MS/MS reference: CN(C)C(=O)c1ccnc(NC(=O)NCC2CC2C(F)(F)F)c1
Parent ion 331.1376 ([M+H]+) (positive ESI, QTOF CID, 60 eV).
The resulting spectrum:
strong (>30%): 72.045 [C3H6NO+] 78.034 [C5H4N+] 94.053 95.061 [C5H7N2+] 131.061 149.072 166.098
medium (5-30%): 77.021 [C3H3F2+] 83.030 [C5H4F+] 92.050 93.045 103.036 [C5H5F2+] 107.061 109.077 119.025 121.040 121.077 123.056 [C6H7N2O+] 148.088 192.077 [C9H10N3O2+]
CCS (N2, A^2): 181.5
